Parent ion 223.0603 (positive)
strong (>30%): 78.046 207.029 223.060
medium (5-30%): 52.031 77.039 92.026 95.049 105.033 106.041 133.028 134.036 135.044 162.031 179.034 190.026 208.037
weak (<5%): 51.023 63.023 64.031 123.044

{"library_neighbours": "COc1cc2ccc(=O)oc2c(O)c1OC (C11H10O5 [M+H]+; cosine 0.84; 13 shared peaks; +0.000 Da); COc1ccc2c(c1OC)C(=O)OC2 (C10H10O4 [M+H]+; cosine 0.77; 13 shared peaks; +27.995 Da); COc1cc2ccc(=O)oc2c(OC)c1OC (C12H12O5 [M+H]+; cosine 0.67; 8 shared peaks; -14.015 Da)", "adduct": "[M+H]+", "neutral_mass": "222.0528", "formula": "C11H10O5", "fragments": "207.029 C10H7O5+, 190.026 C10H6O4+, 179.034 C9H7O4+, 162.031 C9H6O3+, 134.036 C8H6O2+", "class": "Phenylpropanoids and polyketides > Coumarins and derivatives > Hydroxycoumarins", "groups": "phenol; methoxy; benzene ring", "smiles": "COc1cc2ccc(=O)oc2c(OC)c1O", "name": "Isofraxidin", "reported_from": "Eleutherococcus senticosus, Artemisia minor, Artemisia annua, Toona ciliata, among others", "instrument": "Orbitrap ID-X, MSn scans merged into one pseudo-MS2", "collision_energy": "merged NCE 20/40/45/60"}
